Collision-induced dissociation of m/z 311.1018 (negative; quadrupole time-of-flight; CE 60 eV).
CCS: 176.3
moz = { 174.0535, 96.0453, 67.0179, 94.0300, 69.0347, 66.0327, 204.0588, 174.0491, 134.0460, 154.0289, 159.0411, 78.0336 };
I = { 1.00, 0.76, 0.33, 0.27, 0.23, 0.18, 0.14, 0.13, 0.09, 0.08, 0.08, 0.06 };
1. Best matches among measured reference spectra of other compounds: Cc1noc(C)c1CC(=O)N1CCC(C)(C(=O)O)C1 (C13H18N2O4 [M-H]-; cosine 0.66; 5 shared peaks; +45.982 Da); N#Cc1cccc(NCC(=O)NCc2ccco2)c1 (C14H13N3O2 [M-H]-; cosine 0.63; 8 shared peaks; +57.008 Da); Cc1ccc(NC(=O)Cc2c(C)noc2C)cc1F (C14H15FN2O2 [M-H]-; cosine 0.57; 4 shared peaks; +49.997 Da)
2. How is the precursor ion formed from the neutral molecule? [M-H]-
3. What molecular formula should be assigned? C15H15F3N2O2
4. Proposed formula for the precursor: C15H14F3N2O2-
5. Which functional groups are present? amide, aniline nitrogen, benzene ring, furan, trifluoromethyl
6. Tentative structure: c1coc(CNC(=O)CNc2cccc(CC(F)(F)F)c2)c1
